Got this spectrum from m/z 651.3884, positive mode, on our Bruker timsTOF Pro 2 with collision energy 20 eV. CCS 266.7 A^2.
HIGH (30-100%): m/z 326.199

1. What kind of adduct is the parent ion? [2M+H]+
2. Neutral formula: C18H23N5O
3. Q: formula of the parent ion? C36H47N10O2+
4. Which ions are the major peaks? 326.199 C18H24N5O+
